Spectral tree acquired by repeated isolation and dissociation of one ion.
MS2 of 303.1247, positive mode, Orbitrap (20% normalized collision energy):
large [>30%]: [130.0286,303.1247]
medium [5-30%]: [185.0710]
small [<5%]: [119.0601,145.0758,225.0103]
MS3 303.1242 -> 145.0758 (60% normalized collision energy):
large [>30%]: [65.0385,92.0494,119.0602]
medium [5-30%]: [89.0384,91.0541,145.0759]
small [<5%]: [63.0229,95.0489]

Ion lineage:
C18H15N4O+ -(C9H6N2O)-> C9H9N2+
- Precursor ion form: [M+H]+
- Formula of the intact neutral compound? C18H14N4O
- Tentative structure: N#Cc1cccc(C(=O)N2CC(n3cnc4ccccc43)C2)c1
